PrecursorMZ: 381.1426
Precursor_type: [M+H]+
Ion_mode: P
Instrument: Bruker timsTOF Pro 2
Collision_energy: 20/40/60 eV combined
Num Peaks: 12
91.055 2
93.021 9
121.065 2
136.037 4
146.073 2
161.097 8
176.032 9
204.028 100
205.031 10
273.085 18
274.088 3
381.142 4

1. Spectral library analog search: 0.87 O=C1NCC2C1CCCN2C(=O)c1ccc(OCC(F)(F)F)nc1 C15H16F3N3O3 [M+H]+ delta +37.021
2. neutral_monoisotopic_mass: 380.1348
3. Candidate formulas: C19H19F3N2O3 (+1.4 ppm), C9H26ClFN8OS2 (+2.5 ppm), C10H21FN10OS2 (+7.4 ppm), C12H24F3N2O6P (+7.7 ppm), C13H26F2O8S (+9.7 ppm); 127 CHNOPSFCl formulas within 10 ppm
4. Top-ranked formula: C19H19F3N2O3
5. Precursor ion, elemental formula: C19H20F3N2O3+
6. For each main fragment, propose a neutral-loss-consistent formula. 273.085 C12H12F3N2O2+, 204.028 C8H5F3NO2+, 176.032 C7H5F3NO+, 93.021 C5H3NO+
7. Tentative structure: COc1ccc(C2CCCN2C(=O)c2ccc(OCC(F)(F)F)nc2)cc1
